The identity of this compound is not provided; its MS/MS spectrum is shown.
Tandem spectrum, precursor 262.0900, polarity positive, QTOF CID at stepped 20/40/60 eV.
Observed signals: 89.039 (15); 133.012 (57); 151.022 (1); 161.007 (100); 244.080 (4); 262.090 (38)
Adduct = [M+H]+
Formula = C14H15NO2S
Rdbe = 8
Groups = amide, alcohol, benzene ring, piperidine, thiophene
Smiles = O=C(c1ccc2sccc2c1)N1CCC(O)CC1
